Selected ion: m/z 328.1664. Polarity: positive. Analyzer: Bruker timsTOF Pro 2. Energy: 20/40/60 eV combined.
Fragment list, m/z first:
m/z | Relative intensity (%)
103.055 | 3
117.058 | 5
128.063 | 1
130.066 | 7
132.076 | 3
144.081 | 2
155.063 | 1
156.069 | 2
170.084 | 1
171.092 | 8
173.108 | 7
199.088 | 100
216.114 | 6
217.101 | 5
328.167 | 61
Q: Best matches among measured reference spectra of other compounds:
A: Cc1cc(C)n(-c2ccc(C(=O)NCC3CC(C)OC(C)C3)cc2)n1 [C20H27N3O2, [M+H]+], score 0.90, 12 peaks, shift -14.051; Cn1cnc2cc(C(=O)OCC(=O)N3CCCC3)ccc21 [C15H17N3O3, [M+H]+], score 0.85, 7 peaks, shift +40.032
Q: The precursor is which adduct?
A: [M+H]+
Q: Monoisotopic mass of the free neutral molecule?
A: 327.1583
Q: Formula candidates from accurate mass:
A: C18H21N3O3 (+2.5 ppm), C16H23F2N3S (+3.2 ppm), C15H25N3O3S (-7.8 ppm), C23H21NO (-9.8 ppm); 36 CHNOPSFCl formulas within 10 ppm
Q: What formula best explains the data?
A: C18H21N3O3
Q: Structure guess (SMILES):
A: Cc1cc(C)n(-c2ccc(C(=O)NC3CCC(C(=O)O)C3)cc2)n1
Q: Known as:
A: 3-[4-(3,5-dimethyl-1H-pyrazol-1-yl)benzamido]cyclopentane-1-carboxylic acid
